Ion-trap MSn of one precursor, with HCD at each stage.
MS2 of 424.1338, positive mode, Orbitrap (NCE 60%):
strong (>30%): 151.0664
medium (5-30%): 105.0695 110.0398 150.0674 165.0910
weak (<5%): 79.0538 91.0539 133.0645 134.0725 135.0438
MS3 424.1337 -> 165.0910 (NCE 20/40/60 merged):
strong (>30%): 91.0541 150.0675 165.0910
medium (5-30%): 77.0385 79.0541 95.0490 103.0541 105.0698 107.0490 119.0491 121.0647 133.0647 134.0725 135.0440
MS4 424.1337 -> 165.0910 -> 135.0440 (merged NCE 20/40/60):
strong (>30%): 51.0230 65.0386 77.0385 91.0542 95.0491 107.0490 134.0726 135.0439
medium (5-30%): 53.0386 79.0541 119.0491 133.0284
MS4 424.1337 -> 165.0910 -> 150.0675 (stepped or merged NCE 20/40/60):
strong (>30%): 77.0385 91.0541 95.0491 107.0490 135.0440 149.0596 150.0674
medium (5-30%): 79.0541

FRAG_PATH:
C19H23FN3O5S+ -(C9H10FN3O3S)-> C10H13O2+ -(C2H6)-> C8H7O2+
C19H23FN3O5S+ -(C9H10FN3O3S)-> C10H13O2+ -(CH3)-> C9H10O2+
ADDUCT	[M+H]+
FORMULA	C19H22FN3O5S
SMILES	COc1ccc(CCNC(=O)CN2c3cc(F)ccc3N(C)S2(=O)=O)cc1OC
